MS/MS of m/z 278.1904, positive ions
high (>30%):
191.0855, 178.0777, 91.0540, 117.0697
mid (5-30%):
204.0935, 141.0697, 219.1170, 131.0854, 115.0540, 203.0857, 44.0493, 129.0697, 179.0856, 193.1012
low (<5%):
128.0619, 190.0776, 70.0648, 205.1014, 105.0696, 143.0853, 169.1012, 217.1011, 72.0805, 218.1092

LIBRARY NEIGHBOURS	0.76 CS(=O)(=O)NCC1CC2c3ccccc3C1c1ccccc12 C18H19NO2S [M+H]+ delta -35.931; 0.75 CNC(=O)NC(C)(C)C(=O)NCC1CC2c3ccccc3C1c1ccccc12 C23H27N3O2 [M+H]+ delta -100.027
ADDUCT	[M+H]+
NEUTRAL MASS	277.1830
FORMULA	C20H23N
PRECURSOR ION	C20H24N+
CLASS	Benzenoids > Anthracenes
SMILES	CNCCCC12CCC(c3ccccc31)c1ccccc12
NAME	maprotiline
INSTRUMENT	Orbitrap ID-X
COLLISION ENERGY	NCE 60
